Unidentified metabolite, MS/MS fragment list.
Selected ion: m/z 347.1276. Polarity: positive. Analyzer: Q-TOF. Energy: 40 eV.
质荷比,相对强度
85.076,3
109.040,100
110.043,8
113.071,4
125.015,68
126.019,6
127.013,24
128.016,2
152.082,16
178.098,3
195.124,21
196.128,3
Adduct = [M+H]+
Fragments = 195.124 C9H15N4O+; 125.015 C7H6Cl+; 109.040 C5H5N2O+
Diagnostic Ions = 125.015 = chlorobenzyl
Formula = C17H19ClN4O2
Rdbe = 10
Smiles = Cn1nccc1C(=O)N1CCN(C(=O)Cc2ccccc2Cl)CC1
